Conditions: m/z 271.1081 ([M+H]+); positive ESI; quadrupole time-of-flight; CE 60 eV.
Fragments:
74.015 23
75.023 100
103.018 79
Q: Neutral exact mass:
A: 270.1004
Q: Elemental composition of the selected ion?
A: C15H15N2O3+
Q: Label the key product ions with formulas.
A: 103.018 C7H3O+, 75.023 C6H3+, 74.015 C6H2+
Q: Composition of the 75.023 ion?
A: C6H3+
Q: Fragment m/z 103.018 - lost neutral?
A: C8H12N2O2
Q: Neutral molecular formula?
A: C15H14N2O3
Q: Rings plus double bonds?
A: 10
Q: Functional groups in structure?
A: amide, imide, benzene ring
Q: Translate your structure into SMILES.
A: CN1C(=O)c2ccc(C(=O)N3CC4(CC4)C3)cc2C1=O
